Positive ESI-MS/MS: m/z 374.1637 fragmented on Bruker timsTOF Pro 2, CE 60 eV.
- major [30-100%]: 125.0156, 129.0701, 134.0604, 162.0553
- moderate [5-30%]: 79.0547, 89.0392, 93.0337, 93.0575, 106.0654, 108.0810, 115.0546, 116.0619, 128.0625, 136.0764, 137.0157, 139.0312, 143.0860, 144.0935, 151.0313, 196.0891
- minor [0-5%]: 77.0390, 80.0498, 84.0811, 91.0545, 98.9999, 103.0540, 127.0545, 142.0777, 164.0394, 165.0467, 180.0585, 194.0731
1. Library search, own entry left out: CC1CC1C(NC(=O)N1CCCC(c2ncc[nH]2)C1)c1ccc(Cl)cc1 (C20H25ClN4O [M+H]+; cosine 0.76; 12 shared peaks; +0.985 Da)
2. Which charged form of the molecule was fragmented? [M+H]+
3. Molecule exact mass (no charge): 373.1557
4. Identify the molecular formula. C20H24ClN3O2
5. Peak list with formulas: 162.0553 C9H8NO2+, 129.0701 C10H9+, 125.0156 C7H6Cl+
6. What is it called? 5-[4-(4-chlorophenyl)piperidine-1-carbonyl]-4-ethyl-2-methyl-1H-pyrrole-3-carboxamide
7. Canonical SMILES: CCc1c(C(=O)N2CCC(c3ccc(Cl)cc3)CC2)[nH]c(C)c1C(N)=O
